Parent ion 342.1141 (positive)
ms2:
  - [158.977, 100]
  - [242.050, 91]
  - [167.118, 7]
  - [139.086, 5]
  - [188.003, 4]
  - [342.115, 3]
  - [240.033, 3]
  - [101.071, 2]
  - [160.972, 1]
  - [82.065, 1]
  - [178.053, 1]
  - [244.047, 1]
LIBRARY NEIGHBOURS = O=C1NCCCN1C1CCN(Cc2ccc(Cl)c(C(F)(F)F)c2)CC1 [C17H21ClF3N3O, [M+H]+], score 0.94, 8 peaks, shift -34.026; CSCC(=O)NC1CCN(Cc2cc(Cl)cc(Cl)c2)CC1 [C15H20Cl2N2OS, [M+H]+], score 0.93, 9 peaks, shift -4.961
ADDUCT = [M+H]+
NEUTRAL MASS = 341.1062
CANDIDATE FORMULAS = C16H21Cl2N3O (+1.9 ppm), C11H20F5NO3S (-4.6 ppm), C14H25ClFNOS2 (+5.3 ppm), C12H25ClN3O2PS (-7.4 ppm), C13H25Cl2N3OS (-8.0 ppm); 73 CHNOPSFCl formulas within 10 ppm
FORMULA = C16H21Cl2N3O
FRAGMENTS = 242.050 C12H14Cl2N+; 188.003 C8H8Cl2N+; 167.118 C9H15N2O+; 158.977 C7H5Cl2+; 139.086 C7H11N2O+
GROUPS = tertiary amine; urea; benzene ring; piperidine; aryl chloride
SMILES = C1CN(Cc2cc(Cl)cc(Cl)c2)CCC1N1CCCNC1=O
NAME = 1-{1-[(3,5-dichlorophenyl)methyl]piperidin-4-yl}-1,3-diazinan-2-one
INSTRUMENT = Bruker timsTOF Pro 2
COLLISION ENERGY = 40 eV
CCS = 176.6
